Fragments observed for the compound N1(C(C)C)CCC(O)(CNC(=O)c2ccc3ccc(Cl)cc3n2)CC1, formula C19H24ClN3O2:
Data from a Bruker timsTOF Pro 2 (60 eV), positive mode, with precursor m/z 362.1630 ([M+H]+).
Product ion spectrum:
strong (>30%): 162.0112 [C9H5ClN+]
medium (5-30%): 81.0573 [C5H7N+] 96.0810 [C6H10N+] 189.0218 [C10H6ClN2+]
weak (<5%): 67.0543 [C5H7+] 68.0495 [C4H6N+] 77.0386 [C6H5+] 79.0542 [C6H7+] 80.0494 [C5H6N+] 82.0647 [C5H8N+] 84.0806 [C5H10N+] 94.0655 [C6H8N+] 126.0339 [C9H4N+] 127.0419 [C9H5N+] 138.1278 [C9H16N+] 181.1338 [C10H17N2O+] 255.0693 [C15H12ClN2+]
CCS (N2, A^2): 194.5
